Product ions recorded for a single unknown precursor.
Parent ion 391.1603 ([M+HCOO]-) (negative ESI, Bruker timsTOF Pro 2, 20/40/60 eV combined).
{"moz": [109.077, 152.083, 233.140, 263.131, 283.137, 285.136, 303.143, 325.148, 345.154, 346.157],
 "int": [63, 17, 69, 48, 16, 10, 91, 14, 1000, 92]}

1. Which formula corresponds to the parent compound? C15H21F3N4O2
2. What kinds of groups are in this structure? amide, piperidine, pyrazole, trifluoromethyl
3. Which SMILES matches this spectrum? CCCn1cc(C(=O)NC2CCC(C(F)(F)F)N(C(C)=O)C2)cn1
